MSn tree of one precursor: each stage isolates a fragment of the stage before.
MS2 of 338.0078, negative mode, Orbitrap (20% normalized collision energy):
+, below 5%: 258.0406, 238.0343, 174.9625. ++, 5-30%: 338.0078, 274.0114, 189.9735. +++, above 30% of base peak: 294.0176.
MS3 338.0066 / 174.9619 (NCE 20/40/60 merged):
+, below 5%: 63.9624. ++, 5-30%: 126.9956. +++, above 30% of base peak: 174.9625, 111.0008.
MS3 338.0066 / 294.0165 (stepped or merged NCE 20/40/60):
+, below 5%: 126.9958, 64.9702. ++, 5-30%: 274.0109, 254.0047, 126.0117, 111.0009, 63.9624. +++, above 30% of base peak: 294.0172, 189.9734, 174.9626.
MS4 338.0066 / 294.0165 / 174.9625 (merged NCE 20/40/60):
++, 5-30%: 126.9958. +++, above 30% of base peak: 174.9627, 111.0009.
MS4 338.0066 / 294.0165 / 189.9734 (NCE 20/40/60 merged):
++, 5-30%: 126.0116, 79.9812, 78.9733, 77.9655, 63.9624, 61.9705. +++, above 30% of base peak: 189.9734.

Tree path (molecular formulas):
C12H11ClF2NO4S-, minus CO2 gives C11H11ClF2NO2S-, minus C5H7F2N gives C6H4ClO2S-
C12H11ClF2NO4S-, minus CO2 gives C11H11ClF2NO2S-, minus C5H6F2 gives C6H5ClNO2S-
{"adduct": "[M-H]-", "formula": "C12H12ClF2NO4S", "smiles": "O=C(O)c1ccc(S(=O)(=O)NC2CCC(F)(F)C2)c(Cl)c1"}
